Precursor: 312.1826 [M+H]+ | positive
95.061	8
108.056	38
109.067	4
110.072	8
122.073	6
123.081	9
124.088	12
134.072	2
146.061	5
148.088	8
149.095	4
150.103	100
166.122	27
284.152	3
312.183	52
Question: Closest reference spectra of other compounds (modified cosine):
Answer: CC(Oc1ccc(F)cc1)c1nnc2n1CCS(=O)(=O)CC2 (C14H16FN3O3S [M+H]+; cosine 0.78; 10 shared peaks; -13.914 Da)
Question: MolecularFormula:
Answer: C17H21N5O
Question: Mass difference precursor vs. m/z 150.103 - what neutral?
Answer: C9H10N2O
Question: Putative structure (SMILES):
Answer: COc1cc(CNC2CCN(c3cnn(C)c3)C2)ccc1C#N
Question: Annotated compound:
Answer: 2-methoxy-4-({[1-(1-methyl-1H-pyrazol-4-yl)pyrrolidin-3-yl]amino}methyl)benzonitrile
Question: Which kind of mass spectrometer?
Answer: Bruker timsTOF Pro 2
Question: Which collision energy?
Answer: 20/40/60 eV combined
Question: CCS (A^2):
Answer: 171.5
